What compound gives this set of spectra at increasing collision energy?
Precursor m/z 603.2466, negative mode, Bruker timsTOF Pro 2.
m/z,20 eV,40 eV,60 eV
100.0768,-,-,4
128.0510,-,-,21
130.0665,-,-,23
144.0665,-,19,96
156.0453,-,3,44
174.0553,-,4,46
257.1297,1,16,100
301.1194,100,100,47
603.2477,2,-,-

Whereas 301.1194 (C16H17N2O4-) is the most intense fragment under gentle conditions, 257.1297 (C15H17N2O2-) prevails under harsh ones.
Adduct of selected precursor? [2M-H]-. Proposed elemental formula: C16H18N2O4. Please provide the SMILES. O=C(O)CC1CN(C(=O)Cc2c[nH]c3ccccc23)CCO1.
